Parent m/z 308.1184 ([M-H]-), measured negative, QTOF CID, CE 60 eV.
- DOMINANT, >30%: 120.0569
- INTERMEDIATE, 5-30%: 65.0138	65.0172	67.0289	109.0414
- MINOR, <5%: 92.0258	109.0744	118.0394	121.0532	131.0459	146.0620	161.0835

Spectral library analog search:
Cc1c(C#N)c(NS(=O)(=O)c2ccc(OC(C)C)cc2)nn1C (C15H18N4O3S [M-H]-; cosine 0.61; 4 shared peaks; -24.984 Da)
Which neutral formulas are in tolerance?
C13H19N5O2S (-0.9 ppm), C14H25Cl2NO2 (-1.8 ppm), C8H17ClFN9O (+9.1 ppm); 32 CHNOPSFCl formulas within 10 ppm
What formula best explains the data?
C13H19N5O2S
Q: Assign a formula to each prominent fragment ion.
120.0569 C6H6N3-; 67.0289 C3H3N2-; 65.0138 C3HN2-
Determine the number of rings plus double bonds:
7
Which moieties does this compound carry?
sulfonamide, imidazole, pyrimidine
Candidate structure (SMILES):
c1(C)nc(CC)cc(NS(=O)(=O)c2cn(C(C)C)cn2)n1
